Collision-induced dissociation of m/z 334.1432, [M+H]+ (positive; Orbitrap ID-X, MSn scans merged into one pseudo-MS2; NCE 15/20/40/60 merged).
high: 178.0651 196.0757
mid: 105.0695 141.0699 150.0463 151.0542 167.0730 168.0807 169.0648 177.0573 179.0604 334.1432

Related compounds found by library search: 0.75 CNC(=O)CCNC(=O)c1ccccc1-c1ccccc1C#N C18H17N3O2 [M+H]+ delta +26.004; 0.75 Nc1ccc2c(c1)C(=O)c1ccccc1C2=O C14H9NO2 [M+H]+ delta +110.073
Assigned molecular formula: C21H19NO3
Which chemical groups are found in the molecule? lactam, methoxy, benzene ring
Putative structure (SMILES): c1(OC)cc(OC)ccc1C1CC(=O)Nc2ccc3ccccc3c21
